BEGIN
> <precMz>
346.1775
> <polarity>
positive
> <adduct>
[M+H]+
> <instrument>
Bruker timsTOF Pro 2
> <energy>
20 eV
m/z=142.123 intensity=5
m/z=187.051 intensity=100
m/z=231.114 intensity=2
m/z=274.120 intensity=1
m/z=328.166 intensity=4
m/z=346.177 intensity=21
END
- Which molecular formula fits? C18H23N3O4
- Top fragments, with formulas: 328.166 C18H22N3O3+, 187.051 C10H7N2O2+, 142.123 C8H16NO+
- Mass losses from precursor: H2O (water) to 328.166
- Can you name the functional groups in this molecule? amide; methoxy; pyridine; morpholine; pyrimidine
- Enter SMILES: COCC1CN(C(=O)c2cnc3cc(C)ccn3c2=O)CC(C)(C)O1
